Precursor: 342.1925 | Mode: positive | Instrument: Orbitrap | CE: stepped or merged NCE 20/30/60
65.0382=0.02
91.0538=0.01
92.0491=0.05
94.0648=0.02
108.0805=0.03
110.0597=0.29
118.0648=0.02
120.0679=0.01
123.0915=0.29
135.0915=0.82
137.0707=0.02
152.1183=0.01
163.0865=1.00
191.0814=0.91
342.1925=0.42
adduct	[M+H]+
neutral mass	341.1852
candidate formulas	C18H23N5O2 (+0.1 ppm), C9H25FN9O2P (-0.2 ppm), C18H31NOS2 (+1.5 ppm), C15H32FNO2S2 (-1.8 ppm); 16 CHNOPSFCl formulas within 5 ppm
formula	C18H23N5O2
fragments	191.0814 C10H11N2O2+, 163.0865 C9H11N2O+, 135.0915 C8H11N2+, 123.0915 C7H11N2+, 92.0491 C6H6N+
rdbe	10
groups	amide, pyridine
smiles	CC(C(=O)NCc1cccnc1N(C)C)n1nc2c(cc1=O)CCC2
